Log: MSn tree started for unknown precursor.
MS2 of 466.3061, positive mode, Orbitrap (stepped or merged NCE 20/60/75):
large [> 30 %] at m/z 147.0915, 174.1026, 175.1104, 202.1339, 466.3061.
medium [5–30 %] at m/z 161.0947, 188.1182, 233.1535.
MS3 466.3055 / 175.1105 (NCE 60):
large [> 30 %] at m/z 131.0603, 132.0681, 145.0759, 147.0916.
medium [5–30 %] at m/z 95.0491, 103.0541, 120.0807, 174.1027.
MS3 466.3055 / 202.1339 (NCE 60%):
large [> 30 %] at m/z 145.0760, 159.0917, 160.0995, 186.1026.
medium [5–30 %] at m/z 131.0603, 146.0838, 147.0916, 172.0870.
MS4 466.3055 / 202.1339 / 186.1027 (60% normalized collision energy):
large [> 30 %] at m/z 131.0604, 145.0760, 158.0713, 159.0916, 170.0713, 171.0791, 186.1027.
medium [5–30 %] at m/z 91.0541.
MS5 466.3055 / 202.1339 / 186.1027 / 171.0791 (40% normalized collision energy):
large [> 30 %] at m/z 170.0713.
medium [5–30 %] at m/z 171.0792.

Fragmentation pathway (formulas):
C28H40N3O3+, minus C18H27O3 gives C10H13N3+
C28H40N3O3+, minus C16H24O3 gives C12H16N3+, minus CH4 gives C11H12N3+, minus CH3 gives C10H9N3+
1. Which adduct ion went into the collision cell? [M+H]+
2. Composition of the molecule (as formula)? C28H39N3O3
3. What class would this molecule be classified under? Organooxygen compounds / Carbonyl compounds
4. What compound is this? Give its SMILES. c1(O)c(C(C)(C)C)cc(C(=O)Cn2c(NCCCO)nc3cc(C)c(C)cc32)cc1C(C)(C)C
